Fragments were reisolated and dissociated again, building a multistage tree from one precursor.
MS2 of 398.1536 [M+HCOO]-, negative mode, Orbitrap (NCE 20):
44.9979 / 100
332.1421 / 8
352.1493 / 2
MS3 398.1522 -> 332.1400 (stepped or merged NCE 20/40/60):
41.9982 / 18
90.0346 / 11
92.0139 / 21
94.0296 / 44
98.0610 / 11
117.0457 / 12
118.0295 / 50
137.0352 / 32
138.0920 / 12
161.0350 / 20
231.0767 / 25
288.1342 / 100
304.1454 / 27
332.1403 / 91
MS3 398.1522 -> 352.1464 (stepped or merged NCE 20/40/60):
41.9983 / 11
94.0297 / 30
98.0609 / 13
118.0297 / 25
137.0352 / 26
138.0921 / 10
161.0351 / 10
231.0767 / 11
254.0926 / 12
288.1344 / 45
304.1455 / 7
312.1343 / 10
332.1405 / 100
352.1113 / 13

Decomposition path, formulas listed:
C18H22F2N3O5- -(CH3FO2)-> C17H19FN3O3-
C18H22F2N3O5- -(CH2O2)-> C17H20F2N3O3-
Neutral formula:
C17H21F2N3O3
Any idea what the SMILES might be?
O=C(NC1CC1)C1CCCN(C(=O)c2cccc(OCC(F)F)n2)C1
